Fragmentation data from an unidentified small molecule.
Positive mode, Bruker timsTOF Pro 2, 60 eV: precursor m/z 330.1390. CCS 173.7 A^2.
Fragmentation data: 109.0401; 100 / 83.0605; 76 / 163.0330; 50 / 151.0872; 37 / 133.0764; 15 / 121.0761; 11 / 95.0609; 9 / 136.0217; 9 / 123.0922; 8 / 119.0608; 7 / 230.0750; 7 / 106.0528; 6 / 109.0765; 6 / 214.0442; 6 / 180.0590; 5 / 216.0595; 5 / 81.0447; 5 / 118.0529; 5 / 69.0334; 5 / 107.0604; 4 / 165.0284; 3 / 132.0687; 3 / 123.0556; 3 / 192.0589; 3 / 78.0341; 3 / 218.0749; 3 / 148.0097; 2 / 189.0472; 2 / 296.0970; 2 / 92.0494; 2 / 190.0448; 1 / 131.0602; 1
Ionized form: [M+H]+. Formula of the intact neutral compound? C16H19N5OS. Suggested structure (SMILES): Cc1nc(NC2CCOC2c2nccn2C)c2c(C)csc2n1.
